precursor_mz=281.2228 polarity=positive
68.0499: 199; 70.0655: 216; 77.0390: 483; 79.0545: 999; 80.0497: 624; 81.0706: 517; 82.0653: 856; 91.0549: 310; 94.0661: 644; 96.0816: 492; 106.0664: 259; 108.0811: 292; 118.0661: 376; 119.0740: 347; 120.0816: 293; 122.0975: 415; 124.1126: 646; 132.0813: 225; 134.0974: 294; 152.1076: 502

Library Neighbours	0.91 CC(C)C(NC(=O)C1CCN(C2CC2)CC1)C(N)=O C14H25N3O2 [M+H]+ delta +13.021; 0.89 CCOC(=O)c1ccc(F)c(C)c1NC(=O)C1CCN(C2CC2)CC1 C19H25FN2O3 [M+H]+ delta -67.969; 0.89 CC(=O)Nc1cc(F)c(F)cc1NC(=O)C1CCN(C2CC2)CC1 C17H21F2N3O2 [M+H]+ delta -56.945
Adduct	[M+H]+
Formula	C16H28N2O2
Smiles	CN(CC1(O)CCCC1)C(=O)C1CCN(C2CC2)CC1
Instrument	Bruker timsTOF Pro 2
Collision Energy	60 eV
Ccs	167.6
